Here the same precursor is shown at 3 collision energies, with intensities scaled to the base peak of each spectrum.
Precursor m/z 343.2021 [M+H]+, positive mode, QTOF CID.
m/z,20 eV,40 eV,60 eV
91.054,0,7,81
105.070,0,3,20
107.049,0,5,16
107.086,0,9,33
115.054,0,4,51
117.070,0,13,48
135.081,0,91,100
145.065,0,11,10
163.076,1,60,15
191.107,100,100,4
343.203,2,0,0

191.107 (C12H15O2+) dominates at low energy and 135.081 (C9H11O+) at high energy.
Question: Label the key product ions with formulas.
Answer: 191.107 C12H15O2+; 163.076 C10H11O2+; 145.065 C10H9O+; 135.081 C9H11O+; 117.070 C9H9+; 115.054 C9H7+; 107.086 C8H11+; 107.049 C7H7O+
Question: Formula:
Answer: C20H26N2O3
Question: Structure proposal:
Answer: CC1Cc2cc(OCC)cc(CNCc3noc4c3CCCC4)c2O1
